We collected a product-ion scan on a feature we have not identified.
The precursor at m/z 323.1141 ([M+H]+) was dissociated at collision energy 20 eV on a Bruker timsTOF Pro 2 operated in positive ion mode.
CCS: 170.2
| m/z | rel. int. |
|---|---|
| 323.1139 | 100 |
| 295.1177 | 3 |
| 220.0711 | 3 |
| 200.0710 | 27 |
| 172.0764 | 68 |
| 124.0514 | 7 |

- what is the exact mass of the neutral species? 322.1066
- What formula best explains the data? C17H14N4O3
- How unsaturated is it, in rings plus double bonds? 13
- Which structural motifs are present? benzene ring
- Known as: 5-[(5-methyl-2-phenyl-1,3-oxazol-4-yl)methyl]-3-[(1,2-oxazol-3-yl)methyl]-1,2,4-oxadiazole
- Tentative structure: Cc1oc(-c2ccccc2)nc1Cc1nc(Cc2ccon2)no1
